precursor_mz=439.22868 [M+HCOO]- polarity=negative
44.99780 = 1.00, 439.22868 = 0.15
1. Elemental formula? C21H34N2O3S
2. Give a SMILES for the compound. O=C(NCC12CC3CC(CC(C3)C1)C2)N1CCC2(CC1)CCS(=O)(=O)CC2
3. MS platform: Orbitrap ID-X
4. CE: merged NCE 15/20/60
